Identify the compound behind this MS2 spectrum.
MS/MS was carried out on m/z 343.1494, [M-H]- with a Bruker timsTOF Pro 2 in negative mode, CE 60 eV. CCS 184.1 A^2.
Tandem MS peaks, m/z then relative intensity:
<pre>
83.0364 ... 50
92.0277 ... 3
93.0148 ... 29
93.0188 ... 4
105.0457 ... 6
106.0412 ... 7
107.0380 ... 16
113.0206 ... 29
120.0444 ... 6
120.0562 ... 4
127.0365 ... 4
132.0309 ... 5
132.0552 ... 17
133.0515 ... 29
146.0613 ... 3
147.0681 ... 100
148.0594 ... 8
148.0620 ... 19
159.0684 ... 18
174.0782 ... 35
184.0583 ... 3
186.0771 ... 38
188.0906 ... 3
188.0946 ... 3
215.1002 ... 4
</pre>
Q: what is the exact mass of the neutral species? 344.1561
Composition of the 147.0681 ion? C7H7N4-
Elemental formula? C17H18F2N6
SMILES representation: Cc1cc(NC2CCN(C)C2c2ccc(F)c(F)c2)n2ncnc2n1
